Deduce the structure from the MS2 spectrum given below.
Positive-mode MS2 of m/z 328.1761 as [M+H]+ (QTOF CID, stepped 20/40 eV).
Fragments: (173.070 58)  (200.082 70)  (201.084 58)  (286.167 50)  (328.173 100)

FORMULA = C17H21N5O2
SMILES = CC(=O)N1CCN(Cc2cccc(NC(=O)c3cc[nH]n3)c2)CC1
